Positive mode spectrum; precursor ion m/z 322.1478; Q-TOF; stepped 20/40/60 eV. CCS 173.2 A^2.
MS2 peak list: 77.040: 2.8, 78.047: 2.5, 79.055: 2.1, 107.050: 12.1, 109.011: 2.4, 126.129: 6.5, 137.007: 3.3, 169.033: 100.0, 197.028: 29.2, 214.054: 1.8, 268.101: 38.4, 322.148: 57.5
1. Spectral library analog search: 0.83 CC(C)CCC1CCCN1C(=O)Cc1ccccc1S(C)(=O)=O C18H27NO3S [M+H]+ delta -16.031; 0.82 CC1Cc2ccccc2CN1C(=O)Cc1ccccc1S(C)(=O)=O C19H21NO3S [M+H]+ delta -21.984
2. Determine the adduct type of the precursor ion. [M+H]+
3. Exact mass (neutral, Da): 321.1399
4. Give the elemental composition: C17H23NO3S
5. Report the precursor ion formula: C17H24NO3S+
6. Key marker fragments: 77.040 = phenyl
7. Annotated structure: CS(=O)(=O)c1ccccc1CC(=O)N(CC1CC1)C1CCC1
